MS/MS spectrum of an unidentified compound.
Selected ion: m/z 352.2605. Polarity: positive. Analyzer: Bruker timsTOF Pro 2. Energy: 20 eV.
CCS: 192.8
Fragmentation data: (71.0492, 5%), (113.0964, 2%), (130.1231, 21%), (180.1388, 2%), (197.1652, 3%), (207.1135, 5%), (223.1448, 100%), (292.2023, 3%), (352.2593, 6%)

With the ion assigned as [M+H]+, the free molecule has mass 352.2605 - 1.0073 = 351.2532.
We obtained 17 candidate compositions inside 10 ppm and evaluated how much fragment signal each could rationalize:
C12H33N9OS +1.0 ppm, 98%
C19H33N3O3 +2.9 ppm, 100%
C14H34ClN7O +5.4 ppm, 96%
Consensus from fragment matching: C19H33N3O3 (+2.9 ppm error, RDBE 5).
The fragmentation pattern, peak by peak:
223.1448 C12H19N2O2+, loss of C7H15NO
207.1135 C11H15N2O2+, loss of C8H19NO
197.1652 C11H21N2O+, loss of C8H13NO2
130.1231 C7H16NO+, loss of C12H18N2O2
71.0492 C4H7O+, loss of C15H27N3O2
For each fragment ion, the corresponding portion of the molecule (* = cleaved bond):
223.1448 *C(=O)NC1CCC(C(=O)N2CCCCC2)C1
207.1135 *C(=O)C1CCC(NC(=O)NC2CC2(*)C)C1
197.1652 *NC1CCC(C(=O)N2CCCCC2)C1
130.1231 *NC1CC1(C)OC(C)C
Everything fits CC(C)OC1(C)CC1NC(=O)NC1CCC(C(=O)N2CCCCC2)C1, a C19H33N3O3 molecule.
